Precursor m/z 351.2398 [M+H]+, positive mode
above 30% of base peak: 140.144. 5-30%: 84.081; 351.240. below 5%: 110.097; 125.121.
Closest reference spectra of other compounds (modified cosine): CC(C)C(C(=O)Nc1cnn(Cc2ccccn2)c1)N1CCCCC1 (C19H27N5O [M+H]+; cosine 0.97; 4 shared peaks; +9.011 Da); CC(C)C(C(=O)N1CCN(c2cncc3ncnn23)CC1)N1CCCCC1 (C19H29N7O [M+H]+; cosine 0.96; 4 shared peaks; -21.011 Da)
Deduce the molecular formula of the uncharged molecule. C18H30N4O3
Rings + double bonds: 6
Output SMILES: C1C(OC)CN(C(=O)C(C(C)C)N2CCCCC2)C1c1nnc(C)o1
Instrument: Bruker timsTOF Pro 2
Which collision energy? 20/40/60 eV combined
Collision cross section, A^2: 180.7
